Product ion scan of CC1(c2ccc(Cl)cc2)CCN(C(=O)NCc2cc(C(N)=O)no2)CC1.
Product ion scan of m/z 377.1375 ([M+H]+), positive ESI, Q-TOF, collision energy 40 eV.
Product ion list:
115.054 6
116.062 6
125.015 15
125.035 6
139.031 5
143.086 5
151.031 100
157.101 5
158.109 8
165.047 19
179.026 12
193.078 16
194.074 43
208.052 9
210.105 47
236.084 24
